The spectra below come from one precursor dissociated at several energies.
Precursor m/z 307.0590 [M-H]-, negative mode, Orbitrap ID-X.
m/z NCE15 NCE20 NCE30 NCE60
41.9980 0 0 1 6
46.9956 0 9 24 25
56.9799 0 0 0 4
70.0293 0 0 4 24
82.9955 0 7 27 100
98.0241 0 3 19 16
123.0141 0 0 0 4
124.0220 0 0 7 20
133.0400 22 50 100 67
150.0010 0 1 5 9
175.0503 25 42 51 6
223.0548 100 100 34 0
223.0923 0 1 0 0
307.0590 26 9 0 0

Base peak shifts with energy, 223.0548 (C10H11N2O2S-) first, then 82.9955 (C4H3S-) at the top of the ramp.
{"formula": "C14H16N2O2S2", "smiles": "CSc1ncccc1C(=O)NCC(C)(O)c1cccs1"}
